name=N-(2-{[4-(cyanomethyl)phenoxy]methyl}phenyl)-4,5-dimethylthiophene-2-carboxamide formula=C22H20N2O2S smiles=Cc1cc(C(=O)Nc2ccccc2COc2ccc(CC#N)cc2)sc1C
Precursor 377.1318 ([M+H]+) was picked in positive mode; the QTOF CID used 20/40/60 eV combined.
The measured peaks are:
(132.045, 999) <C8H6NO+>
(139.022, 746) <C7H7OS+>
(210.092, 593) <C14H12NO+>
(244.080, 541) <C14H14NOS+>
(113.042, 134) <C6H9S+>
(377.132, 110) <C22H21N2O2S+>
(196.076, 83) <C13H10NO+>
(104.050, 80) <C7H6N+>
(77.039, 79) <C6H5+>
(182.097, 78) <C13H12N+>
(229.056, 69) <C13H11NOS+>
(111.027, 59) <C6H7S+>
(141.019, 41)
(184.076, 38)
(246.079, 36) <C16H10N2O+>
(168.081, 35) <C12H10N+>
(226.069, 32) <C14H12NS+>
(67.055, 31) <C5H7+>
(170.061, 25)
(182.060, 24)
